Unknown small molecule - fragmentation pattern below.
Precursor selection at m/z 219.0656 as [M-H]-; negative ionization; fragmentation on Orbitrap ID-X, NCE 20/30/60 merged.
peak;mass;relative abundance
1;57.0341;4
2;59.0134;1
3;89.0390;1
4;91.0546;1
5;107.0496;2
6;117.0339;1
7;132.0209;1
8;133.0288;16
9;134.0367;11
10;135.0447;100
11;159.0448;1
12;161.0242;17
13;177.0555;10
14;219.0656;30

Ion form [M-H]-; neutral M computed as 219.0656 + 1.0073 = 220.0729.
Within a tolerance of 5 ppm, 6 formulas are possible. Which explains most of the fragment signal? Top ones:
C7H13ClN4O2 +0.8 ppm, 99%
C6H13N4O3P +1.6 ppm, 99%
C10H14F2OS -2.1 ppm, 21%
C7H12F4O3 +2.8 ppm, 3%
C12H12O4 -3.1 ppm, 100%
Parsimony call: C12H12O4 (-3.1 ppm, RDBE 7) beats C7H13ClN4O2, which covers the fragments equally but needs more heteroatom kinds.
Candidate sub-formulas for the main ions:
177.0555 C10H9O3-, loss of C2H2O
135.0447 C8H7O2-, loss of C4H4O2
134.0367 C8H6O2-, loss of C4H5O2
133.0288 C8H5O2-, loss of C4H6O2
57.0341 C3H5O-, loss of C9H6O3
Structural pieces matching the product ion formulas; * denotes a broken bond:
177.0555 *C=C(O)C=Cc1ccc(O)c(O)c1
135.0447 *C=Cc1ccc(O)c(O)c1
134.0367 *C=Cc1ccc(O)c(O)c1
133.0288 *C=Cc1ccc(O)c(O)c1
Natural-product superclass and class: Shikimates and Phenylpropanoids > Diarylheptanoids
The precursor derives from hispolon (C12H12O4), SMILES CC(=O)C=C(O)C=Cc1ccc(O)c(O)c1.
